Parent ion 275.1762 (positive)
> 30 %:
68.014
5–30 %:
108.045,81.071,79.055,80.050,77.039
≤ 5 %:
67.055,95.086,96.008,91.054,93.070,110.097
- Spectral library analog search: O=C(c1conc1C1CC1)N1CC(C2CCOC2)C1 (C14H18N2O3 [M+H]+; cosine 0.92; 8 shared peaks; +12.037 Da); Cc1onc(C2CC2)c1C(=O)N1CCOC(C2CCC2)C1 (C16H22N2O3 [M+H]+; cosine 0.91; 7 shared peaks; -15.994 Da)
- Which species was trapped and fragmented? [M+H]+
- Give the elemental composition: C16H22N2O2
- Annotated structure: O=C(c1conc1C1CC1)N1CCCC2(CCCC2)C1
- Which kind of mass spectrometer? Bruker timsTOF Pro 2
- Collision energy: 60 eV
